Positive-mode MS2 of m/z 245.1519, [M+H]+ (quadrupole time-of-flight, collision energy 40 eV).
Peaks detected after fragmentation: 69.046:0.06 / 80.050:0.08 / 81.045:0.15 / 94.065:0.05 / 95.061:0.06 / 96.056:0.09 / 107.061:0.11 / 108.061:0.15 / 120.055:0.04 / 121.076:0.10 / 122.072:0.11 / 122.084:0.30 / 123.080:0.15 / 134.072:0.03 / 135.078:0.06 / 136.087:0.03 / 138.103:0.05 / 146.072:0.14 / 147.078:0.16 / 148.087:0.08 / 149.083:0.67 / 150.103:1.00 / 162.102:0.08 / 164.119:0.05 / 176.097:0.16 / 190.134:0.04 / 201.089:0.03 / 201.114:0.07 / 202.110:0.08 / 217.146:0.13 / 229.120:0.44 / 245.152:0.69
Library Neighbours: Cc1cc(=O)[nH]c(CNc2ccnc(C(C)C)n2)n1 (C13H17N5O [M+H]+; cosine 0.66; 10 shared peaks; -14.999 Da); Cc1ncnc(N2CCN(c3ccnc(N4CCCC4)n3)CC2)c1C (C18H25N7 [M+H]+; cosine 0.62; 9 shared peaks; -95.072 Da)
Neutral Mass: 244.1436
Formula: C12H16N6
Fragments: 229.120 C11H13N6+; 150.103 C8H12N3+; 147.078 C8H9N3+; 123.080 C6H9N3+; 122.084 C7H10N2+
Smiles: CC(C)c1nccc(N2CCn3ncnc3C2)n1
Name: 2-(propan-2-yl)-4-{5H,6H,7H,8H-[1,2,4]triazolo[1,5-a]pyrazin-7-yl}pyrimidine
